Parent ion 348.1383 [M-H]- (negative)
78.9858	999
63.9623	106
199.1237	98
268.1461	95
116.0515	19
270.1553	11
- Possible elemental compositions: C15H25FNO5P (+0.4 ppm), C17H23N3O3S (-1.2 ppm), C18H24NO4P (+3.7 ppm), C11H25F2N3O5S (-7.8 ppm), C10H23F3N5O3P (-10.0 ppm); 60 CHNOPSFCl formulas within 10 ppm
- Molecular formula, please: C17H23N3O3S
- What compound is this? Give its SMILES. CN(CC(=O)N1CCCCC1c1cc2ccccc2[nH]1)S(C)(=O)=O
- Which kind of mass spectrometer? Bruker timsTOF Pro 2
- CE: 20/40/60 eV combined
- CCS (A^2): 193.5
